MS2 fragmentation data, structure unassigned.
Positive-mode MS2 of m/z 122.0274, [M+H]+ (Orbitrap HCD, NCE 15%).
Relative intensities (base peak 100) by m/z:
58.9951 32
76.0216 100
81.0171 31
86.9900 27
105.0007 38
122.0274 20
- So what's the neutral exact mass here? 121.0197
- Precursor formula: C3H8NO2S+
- What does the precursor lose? H3N (ammonia) to 105.0007; CH2O2 (formic acid (or H2O + CO)) to 76.0216
- Formula: C3H7NO2S
- NPClassifier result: Amino acids and Peptides; Small peptides
- Which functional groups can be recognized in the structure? carboxylic acid; primary amine; thiol
- Which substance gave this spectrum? L-cysteine
- Which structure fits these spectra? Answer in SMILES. NC(CS)C(=O)O
- Producer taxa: Homo sapiens, Escherichia coli and 6 more
